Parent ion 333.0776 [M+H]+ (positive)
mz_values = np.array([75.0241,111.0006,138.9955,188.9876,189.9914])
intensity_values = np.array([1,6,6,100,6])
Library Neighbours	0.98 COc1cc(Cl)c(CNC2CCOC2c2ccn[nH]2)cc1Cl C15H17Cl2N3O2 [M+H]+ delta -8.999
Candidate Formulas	C10H19ClFN2O5P (-0.3 ppm), C14H18Cl2N2O3 (+2.6 ppm), C12H15Cl2FN6 (-4.8 ppm), C18H18ClO2P (-8.9 ppm), C19H18Cl2O (-9.5 ppm); 94 CHNOPSFCl formulas within 10 ppm
Formula	C14H18Cl2N2O3
Fragments	188.9876 C8H7Cl2O+, 138.9955 C7H4ClO+, 111.0006 C6H4Cl+
Smiles	COc1cc(Cl)c(CN2CCOC(C)C2C(N)=O)cc1Cl
Name	(2R,3S)-4-[(2,5-dichloro-4-methoxyphenyl)methyl]-2-methylmorpholine-3-carboxamide
Instrument	Bruker timsTOF Pro 2
Collision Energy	40 eV
Ccs	172.8
